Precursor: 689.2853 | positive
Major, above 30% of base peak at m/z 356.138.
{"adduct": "[2M+Na]+", "neutral_mass": "333.1477", "formula": "C20H19N3O2", "fragments": "356.138 C20H19N3NaO2+", "instrument": "Bruker timsTOF Pro 2", "collision_energy": "stepped 20/40/60 eV", "ccs": "259.5"}
